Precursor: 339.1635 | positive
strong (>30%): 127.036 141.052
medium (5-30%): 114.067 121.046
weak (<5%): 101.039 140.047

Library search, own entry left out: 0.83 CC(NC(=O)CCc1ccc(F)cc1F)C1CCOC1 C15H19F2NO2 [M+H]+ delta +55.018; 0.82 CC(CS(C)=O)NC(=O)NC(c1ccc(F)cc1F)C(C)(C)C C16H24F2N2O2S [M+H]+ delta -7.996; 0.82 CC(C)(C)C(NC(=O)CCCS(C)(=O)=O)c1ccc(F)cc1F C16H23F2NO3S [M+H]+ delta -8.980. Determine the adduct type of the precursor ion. [M+H]+. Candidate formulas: C16H20F2N4O2 (+2.3 ppm), C13H24F2N4O2S (-7.6 ppm), C22H18N4 (+9.1 ppm); 45 CHNOPSFCl formulas within 10 ppm. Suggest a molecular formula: C16H20F2N4O2. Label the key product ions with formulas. 140.047 C5H6N3O2+; 127.036 C7H5F2+; 114.067 C4H8N3O+. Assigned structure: Cc1nc(CNC(=O)NC(c2ccc(F)cc2F)C(C)(C)C)no1. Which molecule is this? 1-[1-(2,4-difluorophenyl)-2,2-dimethylpropyl]-3-[(5-methyl-1,2,4-oxadiazol-3-yl)methyl]urea. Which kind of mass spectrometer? Bruker timsTOF Pro 2. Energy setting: 40 eV. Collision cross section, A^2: 177.7.
